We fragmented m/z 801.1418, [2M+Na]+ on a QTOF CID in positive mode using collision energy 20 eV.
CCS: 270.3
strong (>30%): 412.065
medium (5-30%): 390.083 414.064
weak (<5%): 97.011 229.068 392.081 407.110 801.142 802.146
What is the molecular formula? C19H19NO4S2
Resolved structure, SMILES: Cc1c(C(=O)N(Cc2cccs2)C2CCS(=O)(=O)C2)oc2ccccc12
